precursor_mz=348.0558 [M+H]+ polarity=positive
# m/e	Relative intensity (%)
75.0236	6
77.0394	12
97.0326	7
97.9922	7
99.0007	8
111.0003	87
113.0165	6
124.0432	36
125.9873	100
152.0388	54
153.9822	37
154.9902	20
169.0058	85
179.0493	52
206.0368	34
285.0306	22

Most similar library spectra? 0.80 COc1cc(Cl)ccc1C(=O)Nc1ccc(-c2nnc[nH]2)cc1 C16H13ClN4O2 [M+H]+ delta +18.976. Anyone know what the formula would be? C16H11ClFN3O3. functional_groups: amide; methoxy; benzene ring; pyrimidine; aryl fluoride; aryl chloride. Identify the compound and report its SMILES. COc1ccc(Cl)cc1C(=O)Nc1cc2c(=O)[nH]cnc2cc1F. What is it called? 5-chloro-N-(7-fluoro-4-oxo-3,4-dihydroquinazolin-6-yl)-2-methoxybenzamide. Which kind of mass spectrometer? Bruker timsTOF Pro 2. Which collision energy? 60 eV. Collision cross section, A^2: 180.1.
